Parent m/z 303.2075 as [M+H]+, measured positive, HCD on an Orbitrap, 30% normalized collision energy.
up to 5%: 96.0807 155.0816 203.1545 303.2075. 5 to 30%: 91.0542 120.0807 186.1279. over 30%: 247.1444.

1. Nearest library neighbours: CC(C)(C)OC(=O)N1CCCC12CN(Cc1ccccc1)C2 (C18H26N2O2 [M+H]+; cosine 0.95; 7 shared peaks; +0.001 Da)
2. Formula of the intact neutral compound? C18H26N2O2
3. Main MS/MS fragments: 247.1444 C14H19N2O2+; 186.1279 C13H16N+; 91.0542 C7H7+
4. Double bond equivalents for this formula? 7
5. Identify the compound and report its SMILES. c1ccccc1CN1CC(NC(=O)OC(C)(C)C)C2(CC2)C1
